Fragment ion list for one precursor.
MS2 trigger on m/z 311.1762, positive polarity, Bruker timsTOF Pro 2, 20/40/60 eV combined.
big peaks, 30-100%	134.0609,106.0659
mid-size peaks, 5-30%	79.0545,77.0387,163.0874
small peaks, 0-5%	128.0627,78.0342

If [M+H]+ is correct, the neutral compound is 311.1762 - 1.0073 = 310.1689 Da.
25 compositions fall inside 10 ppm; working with C19H22N2O2 (+2.6 ppm; RDBE 10).
Product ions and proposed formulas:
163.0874 C9H11N2O+, loss of C10H12O
134.0609 C8H8NO+, loss of C11H15NO
106.0659 C7H8N+, loss of C12H15NO2
79.0545 C6H7+, loss of C13H16N2O2
77.0387 C6H5+, loss of C13H18N2O2; phenyl
Matched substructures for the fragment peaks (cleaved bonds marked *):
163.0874 *CNC(=O)c1cccn1C1CC1
134.0609 *C(=O)c1cccn1C1CC1
106.0659 *c1cccn1C1CC1
79.0545 *c1ccccc1
The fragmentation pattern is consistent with O=C(NCC1CCOC1c1ccccc1)c1cccn1C1CC1, formula C19H22N2O2.
